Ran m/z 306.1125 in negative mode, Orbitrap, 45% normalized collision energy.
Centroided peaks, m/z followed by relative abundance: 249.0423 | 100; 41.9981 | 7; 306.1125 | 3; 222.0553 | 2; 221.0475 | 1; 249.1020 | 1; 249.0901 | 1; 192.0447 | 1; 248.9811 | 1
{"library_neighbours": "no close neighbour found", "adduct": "[M-H]-", "neutral_mass": "307.1208", "formula": "C19H17NO3", "fragments": "249.0423 C15H7NO3-; 41.9981 CNO-", "class": "Phenanthrenes and derivatives / Phenanthraquinones", "smiles": "CC(C)(C)C(=O)Nc1ccc2c(c1)C(=O)C(=O)c1ccccc1-2"}
